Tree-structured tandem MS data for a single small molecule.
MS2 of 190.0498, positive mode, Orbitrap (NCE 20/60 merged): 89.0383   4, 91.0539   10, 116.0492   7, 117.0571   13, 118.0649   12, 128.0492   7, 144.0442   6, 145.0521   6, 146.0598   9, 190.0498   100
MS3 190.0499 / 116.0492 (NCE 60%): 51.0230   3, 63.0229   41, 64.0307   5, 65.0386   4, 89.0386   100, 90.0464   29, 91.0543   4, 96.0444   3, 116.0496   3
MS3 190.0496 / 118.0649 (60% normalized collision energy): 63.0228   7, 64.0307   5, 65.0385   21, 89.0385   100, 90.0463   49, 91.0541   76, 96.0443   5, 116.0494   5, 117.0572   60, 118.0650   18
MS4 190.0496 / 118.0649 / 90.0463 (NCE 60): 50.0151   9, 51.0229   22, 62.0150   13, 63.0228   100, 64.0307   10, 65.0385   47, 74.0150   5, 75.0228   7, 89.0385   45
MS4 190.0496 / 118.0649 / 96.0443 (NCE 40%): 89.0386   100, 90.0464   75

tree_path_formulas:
C10H8NO3+, minus C2H2O3 gives C8H6N+
C10H8NO3+, minus C2O3 gives C8H8N+, minus CH2N gives C7H6+
Precursor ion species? [M+H]+
What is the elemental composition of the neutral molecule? C10H7NO3
Report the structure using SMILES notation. c1cc(C(=O)O)c2cccnc2c1O
